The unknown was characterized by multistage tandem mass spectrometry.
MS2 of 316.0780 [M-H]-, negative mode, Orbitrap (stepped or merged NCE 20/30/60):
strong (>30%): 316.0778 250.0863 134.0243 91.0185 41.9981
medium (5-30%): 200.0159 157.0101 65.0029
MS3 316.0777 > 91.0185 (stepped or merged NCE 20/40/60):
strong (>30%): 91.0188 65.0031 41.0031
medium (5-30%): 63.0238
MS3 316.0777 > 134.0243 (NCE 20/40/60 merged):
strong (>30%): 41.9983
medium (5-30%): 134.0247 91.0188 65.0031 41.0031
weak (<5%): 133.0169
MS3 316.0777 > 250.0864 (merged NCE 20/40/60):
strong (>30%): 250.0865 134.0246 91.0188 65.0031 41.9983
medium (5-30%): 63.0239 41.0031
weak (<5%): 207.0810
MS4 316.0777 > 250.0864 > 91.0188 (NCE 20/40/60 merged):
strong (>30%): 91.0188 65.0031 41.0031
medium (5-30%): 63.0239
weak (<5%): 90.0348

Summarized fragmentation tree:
C17H12F2NO3- -(C11H9F2NO2)-> C6H3O-
C17H12F2NO3- -(C10H8F2O)-> C7H4NO2-
C17H12F2NO3- -(CF2O)-> C16H12NO2- -(C10H9NO)-> C6H3O-
Formula: C17H13F2NO3
Smiles: O=C(NC1Cc2ccccc2C1)c1ccc2c(c1)OC(F)(F)O2
